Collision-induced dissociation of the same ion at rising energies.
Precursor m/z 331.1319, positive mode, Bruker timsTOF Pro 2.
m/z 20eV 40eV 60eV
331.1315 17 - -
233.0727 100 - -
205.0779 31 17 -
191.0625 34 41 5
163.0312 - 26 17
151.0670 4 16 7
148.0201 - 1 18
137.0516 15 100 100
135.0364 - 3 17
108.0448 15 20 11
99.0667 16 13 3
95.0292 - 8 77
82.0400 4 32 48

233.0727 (C12H10FN2O2+) is most intense at low collision energy but is overtaken by 137.0516 (C7H6FN2+) at high collision energy.
adduct	[M+H]+
fragments	233.0727 C12H10FN2O2+, 205.0779 C11H10FN2O+, 191.0625 C10H8FN2O+, 163.0312 C8H4FN2O+, 151.0670 C8H8FN2+, 148.0201 C8H3FNO+, 137.0516 C7H6FN2+, 135.0364 C7H4FN2+
formula	C15H15FN6O2
smiles	C(CC(=O)NCc1c[nH]nn1)Cc1nc(-c2ccc(F)cc2)no1
